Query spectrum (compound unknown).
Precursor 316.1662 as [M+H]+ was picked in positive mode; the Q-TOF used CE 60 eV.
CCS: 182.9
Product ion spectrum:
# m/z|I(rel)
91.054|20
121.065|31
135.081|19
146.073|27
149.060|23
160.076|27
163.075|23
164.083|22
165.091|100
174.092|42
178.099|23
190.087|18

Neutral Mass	315.1583
Precursor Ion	C17H22N3O3+
Fragments	178.099 C9H12N3O+, 174.092 C11H12NO+, 165.091 C10H13O2+, 163.075 C10H11O2+, 160.076 C10H10NO+, 149.060 C9H9O2+, 146.073 C8H8N3+, 121.065 C8H9O+
Diagnostic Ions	121.065 = methoxybenzyl, 91.054 = benzyl/tropylium
Formula	C17H21N3O3
Rdbe	9
Groups	methoxy, tertiary amine, benzene ring
Smiles	COc1cc2c(cc1OC)CN(Cc1nnc(C3CC3)o1)CC2
